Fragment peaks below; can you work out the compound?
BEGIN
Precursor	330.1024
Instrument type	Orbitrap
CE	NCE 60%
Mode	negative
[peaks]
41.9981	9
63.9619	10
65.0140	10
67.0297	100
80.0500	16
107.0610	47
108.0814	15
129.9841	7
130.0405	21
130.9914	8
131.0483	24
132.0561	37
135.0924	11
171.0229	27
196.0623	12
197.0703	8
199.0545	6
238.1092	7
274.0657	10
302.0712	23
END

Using [M-H]-, the arithmetic 330.1024 + 1.0073 gives 331.1097 Da for M.
Neutral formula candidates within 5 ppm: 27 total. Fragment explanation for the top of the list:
C15H17N5O2S -1.9 ppm, 94%
C15H14F5N3 -3.4 ppm, 88%
C15H14FN5O3 +4.9 ppm, 86%
The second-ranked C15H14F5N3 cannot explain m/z 63.9619, whereas C15H17N5O2S assigns it as O2S-.
We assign C15H17N5O2S, which fits the MS/MS peaks best (-1.9 ppm; RDBE = 10).
Subformula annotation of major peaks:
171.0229 C6H7N2O2S-, loss of C9H9N3
132.0561 C7H6N3-, loss of C8H10N2O2S
131.0483 C7H5N3-, loss of C8H11N2O2S
107.0610 C6H7N2-, loss of C9H9N3O2S
67.0297 C3H3N2-, loss of C12H13N3O2S
Fragment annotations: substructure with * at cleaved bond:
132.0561 *Nc1cccc2cn[nH]c12
131.0483 *Nc1cccc2cn[nH]c12
67.0297 *c1ccnn1*
Best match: O=S(=O)(Nc1cccc2cn[nH]c12)c1ccnn1CC1CCC1 [C15H17N5O2S]
